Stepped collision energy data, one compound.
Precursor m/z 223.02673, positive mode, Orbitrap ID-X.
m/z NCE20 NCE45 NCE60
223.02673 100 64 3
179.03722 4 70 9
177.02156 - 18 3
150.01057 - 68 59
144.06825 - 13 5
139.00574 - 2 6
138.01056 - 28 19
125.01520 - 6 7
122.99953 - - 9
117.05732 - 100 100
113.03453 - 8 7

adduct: [M+H]+
formula: C10H7ClN2O2
name: 1-(2-Chlorophenyl)-1H-imidazole-5-carboxylic acid
smiles: O=C(O)c1cncn1-c1ccccc1Cl
